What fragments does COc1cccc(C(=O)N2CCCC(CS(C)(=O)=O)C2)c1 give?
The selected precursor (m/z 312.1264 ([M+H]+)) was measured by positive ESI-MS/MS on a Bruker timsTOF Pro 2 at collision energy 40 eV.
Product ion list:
```
77.0390/18
79.0547/2
92.0259/7
107.0494/51
135.0442/100
232.1333/5
```
Ion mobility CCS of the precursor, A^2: 169.8
